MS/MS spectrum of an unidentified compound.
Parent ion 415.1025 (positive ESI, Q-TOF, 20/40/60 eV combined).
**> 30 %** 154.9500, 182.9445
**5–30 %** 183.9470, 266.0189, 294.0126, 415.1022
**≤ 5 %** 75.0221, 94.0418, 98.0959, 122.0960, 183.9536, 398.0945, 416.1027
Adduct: [M+H]+
Formula: C21H23BrN2O2
Smiles: CCc1ccc(NC(=O)C2CCN(C(=O)c3ccc(Br)cc3)CC2)cc1
